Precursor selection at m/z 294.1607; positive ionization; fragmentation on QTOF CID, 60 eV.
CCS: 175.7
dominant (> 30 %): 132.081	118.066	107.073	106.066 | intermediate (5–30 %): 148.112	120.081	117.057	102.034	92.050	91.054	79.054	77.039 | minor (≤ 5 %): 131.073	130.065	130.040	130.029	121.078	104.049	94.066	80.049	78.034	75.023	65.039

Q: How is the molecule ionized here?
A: [M+H]+
Q: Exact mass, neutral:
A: 293.1528
Q: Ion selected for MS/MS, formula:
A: C18H20N3O+
Q: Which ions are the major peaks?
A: 132.081 C9H10N+; 107.073 C7H9N+; 106.066 C7H8N+; 102.034 C7H4N+; 92.050 C6H6N+
Q: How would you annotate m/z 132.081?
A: C9H10N+
Q: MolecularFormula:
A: C18H19N3O
Q: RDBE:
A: 11
Q: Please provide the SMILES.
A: Cc1cccnc1C(NC(=O)c1cccc(C#N)c1)C(C)C
